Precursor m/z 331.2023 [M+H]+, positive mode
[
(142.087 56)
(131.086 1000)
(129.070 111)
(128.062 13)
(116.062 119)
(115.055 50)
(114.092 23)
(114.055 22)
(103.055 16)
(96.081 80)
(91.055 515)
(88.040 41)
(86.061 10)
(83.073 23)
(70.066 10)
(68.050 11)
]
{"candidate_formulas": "C10H28FN6O3P (+1.7 ppm), C19H26N2O3 (+2.1 ppm), C12H23FN8O2 (+6.7 ppm); 25 CHNOPSFCl formulas within 10 ppm", "formula": "C19H26N2O3", "fragments": "131.086 C10H11+, 116.062 C9H8+, 91.055 C7H7+", "diagnostic_ions": "91.055 = benzyl/tropylium", "smiles": "O=C(O)CN1CCC(NC(=O)CC2CCCc3ccccc32)CC1", "instrument": "Bruker timsTOF Pro 2", "collision_energy": "60 eV", "ccs": "178.8"}
